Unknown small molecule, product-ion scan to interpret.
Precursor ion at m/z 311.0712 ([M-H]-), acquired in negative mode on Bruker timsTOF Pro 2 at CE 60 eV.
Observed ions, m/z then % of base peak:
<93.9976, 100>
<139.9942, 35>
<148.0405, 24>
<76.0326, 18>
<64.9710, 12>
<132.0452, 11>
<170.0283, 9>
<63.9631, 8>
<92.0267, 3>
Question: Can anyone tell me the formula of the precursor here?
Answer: C13H15N2O5S-
Question: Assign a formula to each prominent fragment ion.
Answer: 139.9942 C6H4O2S-; 132.0452 C8H6NO-; 93.9976 CH4NO2S-; 76.0326 C6H4-; 64.9710 HO2S-
Question: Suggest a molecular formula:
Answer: C13H16N2O5S
Question: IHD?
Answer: 7
Question: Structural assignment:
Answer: CNS(=O)(=O)c1ccc(C(=O)N2CCC(C(=O)O)C2)cc1
